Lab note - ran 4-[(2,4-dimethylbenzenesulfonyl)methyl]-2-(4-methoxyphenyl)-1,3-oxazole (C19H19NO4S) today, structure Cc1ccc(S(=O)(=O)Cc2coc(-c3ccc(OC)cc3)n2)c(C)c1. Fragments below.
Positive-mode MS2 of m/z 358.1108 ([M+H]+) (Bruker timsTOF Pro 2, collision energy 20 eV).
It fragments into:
big peaks (above 30% of base peak): [188.0716	358.1110]
mid-size peaks (5-30%): [160.0768	133.0654]
CCS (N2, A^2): 186.1
